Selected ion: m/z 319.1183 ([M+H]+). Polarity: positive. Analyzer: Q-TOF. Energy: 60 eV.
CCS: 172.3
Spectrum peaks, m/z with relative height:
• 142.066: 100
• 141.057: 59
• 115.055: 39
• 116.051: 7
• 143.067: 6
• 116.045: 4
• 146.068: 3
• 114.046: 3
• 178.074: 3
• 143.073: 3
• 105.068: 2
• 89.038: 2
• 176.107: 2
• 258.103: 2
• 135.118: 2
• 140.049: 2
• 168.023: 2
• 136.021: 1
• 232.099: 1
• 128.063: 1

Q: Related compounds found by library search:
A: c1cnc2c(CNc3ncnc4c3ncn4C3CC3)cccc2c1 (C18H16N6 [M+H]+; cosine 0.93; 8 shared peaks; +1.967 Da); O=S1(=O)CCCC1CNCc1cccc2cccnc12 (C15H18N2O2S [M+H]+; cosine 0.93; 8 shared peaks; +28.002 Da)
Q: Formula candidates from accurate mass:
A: C18H14N4O2 (-2.1 ppm), C12H19ClF4N2O (-3.7 ppm), C10H23FN2O4S2 (+8.5 ppm); 61 CHNOPSFCl formulas within 10 ppm
Q: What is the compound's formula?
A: C18H14N4O2
Q: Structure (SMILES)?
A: O=C(O)c1n[nH]c2ccc(NCc3cccc4cccnc34)cc12
Q: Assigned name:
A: 5-{[(quinolin-8-yl)methyl]amino}-1H-indazole-3-carboxylic acid
